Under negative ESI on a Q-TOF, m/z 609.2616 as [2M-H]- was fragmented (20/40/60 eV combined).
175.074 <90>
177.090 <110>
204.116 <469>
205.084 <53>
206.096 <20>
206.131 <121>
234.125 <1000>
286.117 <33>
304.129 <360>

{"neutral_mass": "305.1351", "formula": "C13H18F3N3O2", "groups": "amide, alcohol, pyrimidine, trifluoromethyl", "smiles": "CCN(CC(O)C(F)(F)F)C(=O)c1cncnc1C(C)C"}
